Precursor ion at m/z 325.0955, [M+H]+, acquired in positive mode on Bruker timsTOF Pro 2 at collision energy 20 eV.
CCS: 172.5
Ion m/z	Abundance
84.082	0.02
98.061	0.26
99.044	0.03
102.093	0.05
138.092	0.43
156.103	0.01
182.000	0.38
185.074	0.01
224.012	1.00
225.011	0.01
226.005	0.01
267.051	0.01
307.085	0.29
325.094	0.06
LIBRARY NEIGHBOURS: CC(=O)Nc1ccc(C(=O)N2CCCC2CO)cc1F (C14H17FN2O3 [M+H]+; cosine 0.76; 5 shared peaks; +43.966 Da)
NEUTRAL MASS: 324.0877
FORMULA: C15H17ClN2O4
SMILES: c1cc2c(cc1Cl)oc(=O)n2CCC(=O)N(CCO)C1CC1
